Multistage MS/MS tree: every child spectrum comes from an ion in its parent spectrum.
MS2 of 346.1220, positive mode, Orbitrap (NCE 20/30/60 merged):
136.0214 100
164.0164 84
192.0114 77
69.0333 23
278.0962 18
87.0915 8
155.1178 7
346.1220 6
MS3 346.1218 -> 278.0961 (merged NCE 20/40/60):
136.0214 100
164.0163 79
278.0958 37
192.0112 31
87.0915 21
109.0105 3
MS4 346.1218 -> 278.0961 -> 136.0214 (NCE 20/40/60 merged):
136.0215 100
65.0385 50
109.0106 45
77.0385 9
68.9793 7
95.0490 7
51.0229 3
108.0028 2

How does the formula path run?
C17H20N3O3S+ -(C4H4O)-> C13H16N3O2S+ -(C6H10N2O2)-> C7H6NS+
- Which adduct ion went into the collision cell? [M+H]+
- Which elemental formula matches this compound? C17H19N3O3S
- In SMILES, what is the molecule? O=C(Cn1c(=O)sc2ccccc21)N1CCN(C(=O)C2CC2)CC1
